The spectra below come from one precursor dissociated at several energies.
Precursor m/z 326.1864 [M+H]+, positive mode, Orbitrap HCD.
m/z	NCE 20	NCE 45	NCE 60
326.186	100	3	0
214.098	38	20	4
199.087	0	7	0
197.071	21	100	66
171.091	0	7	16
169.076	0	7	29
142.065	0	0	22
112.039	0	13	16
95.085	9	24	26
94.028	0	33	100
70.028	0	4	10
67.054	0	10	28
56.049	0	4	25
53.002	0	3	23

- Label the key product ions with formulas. 214.098 C12H12N3O+, 197.071 C12H9N2O+, 171.091 C11H11N2+, 169.076 C11H9N2+, 95.085 C7H11+, 67.054 C5H7+, 56.049 C3H6N+, 53.002 C3HO+
- Candidate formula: C19H23N3O2
- Proposed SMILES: Cc1nc(-c2ccccc2)ncc1C(=O)NC1CCC(CO)CC1
